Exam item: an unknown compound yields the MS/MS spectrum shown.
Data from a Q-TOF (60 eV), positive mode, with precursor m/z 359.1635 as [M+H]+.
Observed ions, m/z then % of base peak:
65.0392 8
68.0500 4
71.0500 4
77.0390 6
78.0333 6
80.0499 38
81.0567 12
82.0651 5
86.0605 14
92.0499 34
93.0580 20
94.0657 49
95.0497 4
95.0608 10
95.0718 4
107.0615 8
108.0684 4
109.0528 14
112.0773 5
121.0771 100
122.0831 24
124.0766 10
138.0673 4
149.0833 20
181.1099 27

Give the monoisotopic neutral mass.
358.1554
Which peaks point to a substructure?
77.0390 = phenyl
Formula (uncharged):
C17H19FN6O2
Notes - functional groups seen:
methoxy, tertiary amine, benzene ring, pyrrolidine, aryl fluoride
Best-matching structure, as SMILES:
COC1CN(Cc2nc(Cc3cccc(F)c3)no2)CC1c1c[nH]nn1
